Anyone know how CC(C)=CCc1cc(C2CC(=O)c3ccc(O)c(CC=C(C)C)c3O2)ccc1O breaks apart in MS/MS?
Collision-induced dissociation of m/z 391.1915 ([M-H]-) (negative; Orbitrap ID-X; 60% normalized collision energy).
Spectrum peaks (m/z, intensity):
strong (>30%): 187.1126 132.0579
medium (5-30%): 159.0813 203.0712 157.0657
weak (<5%): 221.0818 164.0475 144.0578
